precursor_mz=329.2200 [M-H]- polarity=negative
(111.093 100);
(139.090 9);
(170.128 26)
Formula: C15H30N4O4
Precursor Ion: C15H29N4O4-
Fragments: 170.128 C8H16N3O-, 111.093 C6H11N2-
Groups: methoxy; urea; piperidine
Smiles: CNC(=O)NCC1CCCCN1C(=O)NC(CCOC)COC
Name: N-(1,4-dimethoxybutan-2-yl)-2-{[(methylcarbamoyl)amino]methyl}piperidine-1-carboxamide
Instrument: Bruker timsTOF Pro 2
Collision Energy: 40 eV
Ccs: 182.3
